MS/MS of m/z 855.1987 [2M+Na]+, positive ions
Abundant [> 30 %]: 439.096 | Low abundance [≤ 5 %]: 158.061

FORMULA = C20H20N2O6S
SMILES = COc1ccc(C(=O)OCc2ncc(-c3ccccc3)o2)cc1S(=O)(=O)N(C)C
INSTRUMENT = Bruker timsTOF Pro 2
COLLISION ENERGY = 20/40/60 eV combined
CCS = 269.4
